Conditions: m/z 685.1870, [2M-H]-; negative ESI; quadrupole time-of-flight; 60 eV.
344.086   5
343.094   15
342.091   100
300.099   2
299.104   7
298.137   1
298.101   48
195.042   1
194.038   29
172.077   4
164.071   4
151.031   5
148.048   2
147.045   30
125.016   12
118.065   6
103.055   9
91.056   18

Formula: C19H18ClNO3
Precursor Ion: C38H35Cl2N2O6-
Fragments: 342.091 C19H17ClNO3-, 298.101 C18H17ClNO-, 194.038 C10H9ClNO-, 147.045 C9H7O2-, 91.056 C7H7-
Smiles: c1ccc(CC(NC(=O)C2CC2c2ccccc2Cl)C(=O)O)cc1
